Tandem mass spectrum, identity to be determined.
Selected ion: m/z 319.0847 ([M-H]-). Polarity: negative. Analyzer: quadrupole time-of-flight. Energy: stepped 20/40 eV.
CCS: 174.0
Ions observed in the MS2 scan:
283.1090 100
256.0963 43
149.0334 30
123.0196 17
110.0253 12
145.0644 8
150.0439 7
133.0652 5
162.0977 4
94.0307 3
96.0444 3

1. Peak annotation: 283.1090 C16H15N2O3-, 256.0963 C15H14NO3-, 149.0334 C7H5N2O2-
2. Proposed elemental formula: C16H17ClN2O3
3. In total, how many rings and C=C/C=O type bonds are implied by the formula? 9
4. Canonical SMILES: Cc1noc(Cl)c1CC(=O)NCC1CCOc2ccccc21
5. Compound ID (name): 2-(5-chloro-3-methyl-1,2-oxazol-4-yl)-N-[(3,4-dihydro-2H-1-benzopyran-4-yl)methyl]acetamide
